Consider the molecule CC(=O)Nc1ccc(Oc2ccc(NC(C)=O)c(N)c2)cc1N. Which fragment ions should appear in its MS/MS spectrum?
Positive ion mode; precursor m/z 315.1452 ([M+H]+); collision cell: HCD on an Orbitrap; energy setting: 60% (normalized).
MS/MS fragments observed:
95.0600 | 0.26 (C5H7N2+)
108.0677 | 0.27 (C6H8N2+)
109.0756 | 0.12 (C6H9N2+)
123.0549 | 1.00 (C6H7N2O+)
147.0544 | 0.11 (C8H7N2O+)
214.0973 | 0.27 (C12H12N3O+)
231.1239 | 0.41 (C12H15N4O+)
255.1242 | 0.11 (C14H15N4O+)
